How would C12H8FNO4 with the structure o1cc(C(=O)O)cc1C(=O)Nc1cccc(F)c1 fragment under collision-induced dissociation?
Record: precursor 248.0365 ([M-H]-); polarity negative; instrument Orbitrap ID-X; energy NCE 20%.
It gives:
s (above 30% of base peak):
134.040 176.051 [C10H7FNO-] 204.046 [C11H7FNO2-]
m (5-30%):
184.003
